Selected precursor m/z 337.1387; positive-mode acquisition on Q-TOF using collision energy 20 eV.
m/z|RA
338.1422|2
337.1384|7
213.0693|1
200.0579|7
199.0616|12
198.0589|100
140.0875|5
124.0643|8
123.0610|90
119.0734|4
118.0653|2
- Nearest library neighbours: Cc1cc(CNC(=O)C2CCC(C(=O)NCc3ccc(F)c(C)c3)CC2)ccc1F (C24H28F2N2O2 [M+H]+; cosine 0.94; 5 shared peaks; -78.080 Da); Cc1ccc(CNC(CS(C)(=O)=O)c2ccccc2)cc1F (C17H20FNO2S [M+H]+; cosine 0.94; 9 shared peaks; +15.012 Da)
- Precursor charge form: [M+H]+
- Which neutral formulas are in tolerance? C17H21FN2O2S (+1.9 ppm), C14H25ClF4S (+3.8 ppm), C14H17FN6O3 (-9.5 ppm), C13H17FN8S (+9.9 ppm); 65 CHNOPSFCl formulas within 10 ppm
- Best-fit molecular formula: C17H21FN2O2S
- Determine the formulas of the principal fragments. 198.0589 C9H12NO2S+, 140.0875 C8H11FN+, 123.0610 C8H8F+, 119.0734 C8H9N+
- Connectivity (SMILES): Fc1ccc(CNC(C)c2cccc(NS(C)(=O)=O)c2)c(C)c1
